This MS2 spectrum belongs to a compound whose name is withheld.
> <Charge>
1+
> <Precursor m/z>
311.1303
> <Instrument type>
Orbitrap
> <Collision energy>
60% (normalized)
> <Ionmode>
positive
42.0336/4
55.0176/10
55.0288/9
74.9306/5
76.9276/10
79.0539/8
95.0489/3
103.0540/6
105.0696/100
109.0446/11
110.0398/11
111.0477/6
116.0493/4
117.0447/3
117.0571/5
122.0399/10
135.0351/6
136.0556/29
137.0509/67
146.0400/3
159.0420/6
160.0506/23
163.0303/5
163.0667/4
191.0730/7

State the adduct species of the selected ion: [M+H]+. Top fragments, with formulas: 191.0730 C9H8FN4+, 110.0398 C6H5FN+, 109.0446 C7H6F+, 105.0696 C8H9+, 79.0539 C6H7+. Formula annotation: C17H15FN4O. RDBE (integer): 12. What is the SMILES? Cc1ccc(Cc2n[nH]c(Nc3ccccc3F)nc2=O)cc1.
